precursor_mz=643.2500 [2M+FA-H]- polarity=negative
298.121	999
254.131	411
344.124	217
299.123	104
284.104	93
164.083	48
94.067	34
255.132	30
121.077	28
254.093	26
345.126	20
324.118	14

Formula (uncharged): C16H17N3O3. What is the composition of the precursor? C33H35N6O8-. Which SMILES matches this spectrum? Cc1ccc(NC(=O)c2c(C3CC3)cnn2C)cc1C(=O)O. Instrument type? Bruker timsTOF Pro 2. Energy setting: 20/40/60 eV combined. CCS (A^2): 250.5.
